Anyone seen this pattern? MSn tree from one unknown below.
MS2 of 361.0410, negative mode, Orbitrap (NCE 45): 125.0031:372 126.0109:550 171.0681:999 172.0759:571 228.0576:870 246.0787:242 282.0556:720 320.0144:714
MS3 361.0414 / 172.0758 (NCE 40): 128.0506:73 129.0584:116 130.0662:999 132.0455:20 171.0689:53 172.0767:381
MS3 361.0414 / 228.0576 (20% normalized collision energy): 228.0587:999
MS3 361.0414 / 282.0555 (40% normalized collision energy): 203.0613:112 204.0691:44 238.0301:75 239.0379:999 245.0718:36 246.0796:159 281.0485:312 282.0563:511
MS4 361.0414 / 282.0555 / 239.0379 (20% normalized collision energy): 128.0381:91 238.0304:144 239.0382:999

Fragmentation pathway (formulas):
C17H14ClN2O3S-, minus C6H4ClNO2S gives C11H10NO-
Name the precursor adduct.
[M-H]-
Formula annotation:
C17H15ClN2O3S
Compound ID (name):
N-(4-CHLOROPHENYL)-4-(3,5-DIMETHYL-1,2-OXAZOL-4-YL)BENZENE-1-SULFONAMIDE
Deduced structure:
Cc1noc(C)c1-c1ccc(S(=O)(=O)Nc2ccc(Cl)cc2)cc1
